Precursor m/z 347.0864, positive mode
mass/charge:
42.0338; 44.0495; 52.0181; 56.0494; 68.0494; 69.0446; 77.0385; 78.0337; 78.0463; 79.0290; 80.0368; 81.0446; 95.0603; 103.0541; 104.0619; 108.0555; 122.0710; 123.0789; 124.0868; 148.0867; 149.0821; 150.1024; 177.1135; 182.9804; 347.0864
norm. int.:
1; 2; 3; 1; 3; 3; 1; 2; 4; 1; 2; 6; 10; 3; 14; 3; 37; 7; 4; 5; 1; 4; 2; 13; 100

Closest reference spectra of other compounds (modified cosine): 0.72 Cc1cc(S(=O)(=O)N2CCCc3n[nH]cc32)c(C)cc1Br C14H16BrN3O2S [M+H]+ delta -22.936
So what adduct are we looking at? [M+H]+
Which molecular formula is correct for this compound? C16H19BrN4
Give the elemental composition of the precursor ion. C16H20BrN4+
Write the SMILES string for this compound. Brc1ccc(CCN2CCN(c3ccncn3)CC2)cc1
Instrument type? Orbitrap ID-X, MSn scans merged into one pseudo-MS2
Energy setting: NCE 15/20/40/60 merged
